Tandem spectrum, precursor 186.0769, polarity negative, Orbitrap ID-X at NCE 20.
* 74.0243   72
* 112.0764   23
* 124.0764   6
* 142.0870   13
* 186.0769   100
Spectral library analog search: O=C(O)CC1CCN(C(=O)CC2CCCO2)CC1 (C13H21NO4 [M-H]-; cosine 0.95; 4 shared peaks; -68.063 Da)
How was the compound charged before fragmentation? [M-H]-
Assigned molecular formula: C8H13NO4
Major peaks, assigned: 142.0870 C7H12NO2-; 124.0764 C7H10NO-; 112.0764 C6H10NO-; 74.0243 C2H4NO2-
Which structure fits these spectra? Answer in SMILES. O=C(O)CNC(=O)C1CCOCC1
